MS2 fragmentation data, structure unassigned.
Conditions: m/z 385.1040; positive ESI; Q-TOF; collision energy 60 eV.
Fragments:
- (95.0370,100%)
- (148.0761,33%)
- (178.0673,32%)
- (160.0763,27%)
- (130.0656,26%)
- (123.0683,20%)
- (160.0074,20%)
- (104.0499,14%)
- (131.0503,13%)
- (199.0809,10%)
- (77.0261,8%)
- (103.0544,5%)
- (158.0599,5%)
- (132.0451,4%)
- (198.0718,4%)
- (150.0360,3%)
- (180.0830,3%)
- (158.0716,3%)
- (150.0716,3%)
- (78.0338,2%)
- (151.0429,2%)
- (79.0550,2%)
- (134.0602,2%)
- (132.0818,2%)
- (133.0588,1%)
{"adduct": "[M+H]+", "neutral_mass": "384.0955", "precursor_ion": "C17H19F2N2O4S+", "fragments": "148.0761 C9H10NO+, 130.0656 C9H8N+, 95.0370 C5H5NO+", "formula": "C17H18F2N2O4S", "rdbe": "9", "groups": "aniline nitrogen; sulfonamide; benzene ring; pyridine", "smiles": "CCOc1ccc(S(=O)(=O)N2CCCc3cccc(OC(F)F)c32)cn1", "name": "8-(difluoromethoxy)-1-[(6-ethoxypyridin-3-yl)sulfonyl]-1,2,3,4-tetrahydroquinoline"}
